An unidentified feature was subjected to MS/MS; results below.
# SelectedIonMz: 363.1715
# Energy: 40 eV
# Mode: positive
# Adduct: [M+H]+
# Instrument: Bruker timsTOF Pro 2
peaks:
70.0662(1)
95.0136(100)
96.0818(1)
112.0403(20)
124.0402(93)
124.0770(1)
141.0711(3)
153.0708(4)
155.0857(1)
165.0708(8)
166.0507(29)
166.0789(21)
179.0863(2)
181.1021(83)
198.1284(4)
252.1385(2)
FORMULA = C22H22N2O3
SMILES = O=C(NCCC(=O)N1CCCC1c1cccc2ccccc12)c1ccco1
